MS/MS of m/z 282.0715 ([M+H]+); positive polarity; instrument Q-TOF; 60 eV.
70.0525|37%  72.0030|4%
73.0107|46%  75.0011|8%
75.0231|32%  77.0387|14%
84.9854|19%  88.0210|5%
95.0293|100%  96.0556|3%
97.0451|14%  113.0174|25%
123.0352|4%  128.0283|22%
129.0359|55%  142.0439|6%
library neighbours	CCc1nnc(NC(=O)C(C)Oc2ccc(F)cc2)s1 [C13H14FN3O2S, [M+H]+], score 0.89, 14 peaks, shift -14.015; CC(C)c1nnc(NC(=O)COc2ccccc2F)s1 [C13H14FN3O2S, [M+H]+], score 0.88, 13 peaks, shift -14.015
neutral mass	281.0634
candidate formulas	C7H15F3NO5P (+0.8 ppm), C9H13F2N3O3S (-1.2 ppm), C6H11F4N3O5 (+2.6 ppm), C12H12FN3O2S (+2.8 ppm); 38 CHNOPSFCl formulas within 10 ppm
formula	C12H12FN3O2S
smiles	CCc1nnc(NC(=O)COc2ccc(F)cc2)s1
